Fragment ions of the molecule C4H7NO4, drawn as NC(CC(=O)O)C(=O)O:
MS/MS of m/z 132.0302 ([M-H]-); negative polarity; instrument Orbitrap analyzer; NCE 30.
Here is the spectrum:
88.040 (999), 71.013 (256), 115.003 (173), 132.030 (74), 72.009 (34), 114.019 (30)
